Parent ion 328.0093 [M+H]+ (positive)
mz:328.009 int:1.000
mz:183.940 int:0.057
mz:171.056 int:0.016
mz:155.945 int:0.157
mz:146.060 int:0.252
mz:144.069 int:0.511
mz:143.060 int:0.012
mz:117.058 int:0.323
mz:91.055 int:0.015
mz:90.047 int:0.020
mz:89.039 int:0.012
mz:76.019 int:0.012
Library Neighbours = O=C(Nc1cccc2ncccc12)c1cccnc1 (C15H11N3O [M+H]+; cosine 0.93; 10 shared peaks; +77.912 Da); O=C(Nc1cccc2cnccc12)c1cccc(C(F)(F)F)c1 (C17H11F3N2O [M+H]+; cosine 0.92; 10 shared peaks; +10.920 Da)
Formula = C15H10BrN3O
Precursor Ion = C15H11BrN3O+
Fragments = 183.940 C6H3BrNO+, 155.945 C5H3BrN+, 144.069 C9H8N2+
Groups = amide, benzene ring, pyridine, aryl bromide
Smiles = O=C(Nc1cccc2ncccc12)c1cncc(Br)c1
Instrument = Bruker timsTOF Pro 2
Collision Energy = stepped 20/40/60 eV
